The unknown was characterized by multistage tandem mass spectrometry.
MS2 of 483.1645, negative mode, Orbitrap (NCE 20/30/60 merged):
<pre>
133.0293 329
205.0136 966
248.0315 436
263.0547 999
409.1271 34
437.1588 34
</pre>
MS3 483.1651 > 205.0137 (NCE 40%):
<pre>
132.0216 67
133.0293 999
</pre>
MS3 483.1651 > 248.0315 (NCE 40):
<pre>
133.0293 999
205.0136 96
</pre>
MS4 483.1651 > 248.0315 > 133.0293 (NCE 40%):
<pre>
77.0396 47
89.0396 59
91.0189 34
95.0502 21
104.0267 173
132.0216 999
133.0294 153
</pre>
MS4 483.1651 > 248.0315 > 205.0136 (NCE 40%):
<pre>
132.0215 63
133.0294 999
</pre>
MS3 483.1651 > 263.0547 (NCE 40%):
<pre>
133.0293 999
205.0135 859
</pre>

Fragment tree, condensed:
C26H27O9- -(C14H19O3)-> C12H8O6- -(C4H3O4)-> C8H5O2-
C26H27O9- -(C14H19O3)-> C12H8O6- -(C2H3O)-> C10H5O5-
C26H27O9- -(C13H16O3)-> C13H11O6-
1. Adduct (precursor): [M+HCOO]-
2. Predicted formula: C25H26O7
3. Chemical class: Lipids and lipid-like molecules > Fatty Acyls > Fatty acid esters
4. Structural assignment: COC(=O)C1(Cc2ccc(O)c(CC=C(C)C)c2)OC(=O)C(OC)=C1c1ccc(O)cc1
5. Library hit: 2-O-methylbutyrolactone I
6. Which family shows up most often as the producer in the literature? Trichocomaceae
